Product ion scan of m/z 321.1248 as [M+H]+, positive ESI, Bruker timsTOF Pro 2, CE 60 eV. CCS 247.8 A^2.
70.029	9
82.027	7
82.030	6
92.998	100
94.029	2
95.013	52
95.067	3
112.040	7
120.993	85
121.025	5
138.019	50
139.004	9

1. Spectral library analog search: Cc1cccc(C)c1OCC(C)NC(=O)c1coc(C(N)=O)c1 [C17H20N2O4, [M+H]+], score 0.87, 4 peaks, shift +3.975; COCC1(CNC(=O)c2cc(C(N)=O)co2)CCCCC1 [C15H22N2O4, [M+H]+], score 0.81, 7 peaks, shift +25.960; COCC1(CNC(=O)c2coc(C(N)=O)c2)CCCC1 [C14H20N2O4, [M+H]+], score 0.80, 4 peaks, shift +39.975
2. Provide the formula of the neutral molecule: C16H17FN2O4
3. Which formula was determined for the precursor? C16H18FN2O4+
4. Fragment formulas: 92.998 C5HO2+; 82.027 C4H4NO+
5. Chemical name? N4-[2-(3-fluorophenoxy)butyl]furan-2,4-dicarboxamide
6. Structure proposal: CCC(CNC(=O)c1coc(C(N)=O)c1)Oc1cccc(F)c1
